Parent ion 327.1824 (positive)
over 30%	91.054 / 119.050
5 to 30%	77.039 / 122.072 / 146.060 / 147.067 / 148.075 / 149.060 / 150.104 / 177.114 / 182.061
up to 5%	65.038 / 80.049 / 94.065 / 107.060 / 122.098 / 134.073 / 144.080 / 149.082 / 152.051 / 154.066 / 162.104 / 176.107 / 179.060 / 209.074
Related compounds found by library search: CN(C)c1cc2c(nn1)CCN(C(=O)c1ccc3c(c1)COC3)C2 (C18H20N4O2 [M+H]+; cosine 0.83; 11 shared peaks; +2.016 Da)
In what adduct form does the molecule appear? [M+H]+
Formula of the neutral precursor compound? C18H22N4O2
Product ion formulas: 122.072 C6H8N3+; 119.050 C8H7O+; 91.054 C7H7+
Indicative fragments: 91.054 = benzyl/tropylium, 77.039 = phenyl
Deduced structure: CCNc1cc2c(nn1)CCN(C(=O)c1ccccc1COC)C2
Instrument: Bruker timsTOF Pro 2
Collision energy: 60 eV
CCS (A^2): 176.3
